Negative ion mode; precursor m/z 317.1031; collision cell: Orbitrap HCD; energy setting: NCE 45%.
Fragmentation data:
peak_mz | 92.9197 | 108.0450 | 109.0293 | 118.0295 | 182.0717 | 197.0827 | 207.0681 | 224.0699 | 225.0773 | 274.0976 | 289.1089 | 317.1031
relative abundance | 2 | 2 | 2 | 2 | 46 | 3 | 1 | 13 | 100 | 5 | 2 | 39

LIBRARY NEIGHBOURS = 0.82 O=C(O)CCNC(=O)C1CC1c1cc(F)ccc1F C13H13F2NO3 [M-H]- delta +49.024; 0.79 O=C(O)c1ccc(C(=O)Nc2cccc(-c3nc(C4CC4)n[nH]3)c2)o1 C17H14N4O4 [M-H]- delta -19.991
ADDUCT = [M-H]-
CANDIDATE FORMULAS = C11H11FN10O (+0.8 ppm), C11H24Cl2N2O4 (-2.9 ppm), C18H14N4O2 (-4.1 ppm), C9H16FN8O2P (-4.4 ppm); 33 CHNOPSFCl formulas within 5 ppm
FORMULA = C18H14N4O2
FRAGMENTS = 274.0976 C17H12N3O-; 225.0773 C12H9N4O-; 182.0717 C11H8N3-
GROUPS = phenol, aniline nitrogen, benzene ring, pyrimidine
SMILES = Nc1cccc(-c2cc3c(Oc4cccc(O)c4)ncnc3[nH]2)c1
